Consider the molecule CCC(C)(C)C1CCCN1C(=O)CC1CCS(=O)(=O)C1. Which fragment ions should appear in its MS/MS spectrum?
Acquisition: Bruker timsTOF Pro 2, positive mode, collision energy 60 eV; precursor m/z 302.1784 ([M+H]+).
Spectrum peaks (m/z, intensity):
Major, above 30% of base peak | 133.033 [C5H9O2S+]	166.123 [C10H16NO+]	84.045 [C4H6NO+]
Moderate, 5-30% | 83.086 [C6H11+]	161.028 [C6H9O3S+]	208.171 [C13H22NO+]	95.086 [C7H11+]	70.066 [C4H8N+]	69.071 [C5H9+]	97.011	109.102 [C8H13+]	96.045 [C5H6NO+]
Minor, below 5% | 97.065 [C6H9O+]	79.055 [C6H7+]	81.071 [C6H9+]	112.076 [C6H10NO+]
